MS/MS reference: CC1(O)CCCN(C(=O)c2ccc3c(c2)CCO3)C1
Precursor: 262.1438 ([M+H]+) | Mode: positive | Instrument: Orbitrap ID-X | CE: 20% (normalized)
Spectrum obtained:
S >30%	147.044, 244.133
M 5-30%	262.143, 98.096
